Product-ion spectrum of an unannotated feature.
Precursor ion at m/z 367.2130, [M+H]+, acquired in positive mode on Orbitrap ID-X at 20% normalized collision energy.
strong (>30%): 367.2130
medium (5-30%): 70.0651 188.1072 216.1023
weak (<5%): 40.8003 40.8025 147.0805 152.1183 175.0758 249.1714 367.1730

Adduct [M+H]+ -> M = 367.2130 - 1.0073 = 366.2057 Da
Candidates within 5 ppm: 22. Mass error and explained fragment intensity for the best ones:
C12H28FN8O2P +0.1 ppm, 92%
C21H26N4O2 +0.4 ppm, 95%
C11H24F2N10O2 +1.5 ppm, 90%
C18H27FN4O3 -2.7 ppm, 95%
C11H27FN10OS -4.6 ppm, 92%
Parsimony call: C21H26N4O2 (+0.4 ppm, RDBE 11) beats C18H27FN4O3, which covers the fragments equally but needs more heteroatom kinds.
Assigned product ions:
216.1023 C13H14NO2+, loss of C8H13N3
188.1072 C12H14NO+, loss of C9H13N3O
152.1183 C8H14N3+, loss of C13H13NO2
70.0651 C4H8N+, loss of C17H19N3O2; pyrrolinium (proline/pyrrolidine immonium)
The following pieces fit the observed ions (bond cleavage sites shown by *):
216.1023 *C(=O)C1CCCN1C(=O)Cc1ccccc1
188.1072 *C1CCCN1C(=O)Cc1ccccc1
152.1183 *N1CCC(n2ccnc2)CC1
70.0651 *C1CCCN1*
Verdict: O=C(C1CCCN1C(=O)Cc1ccccc1)N1CCC(n2ccnc2)CC1 (formula C21H26N4O2).
Stereo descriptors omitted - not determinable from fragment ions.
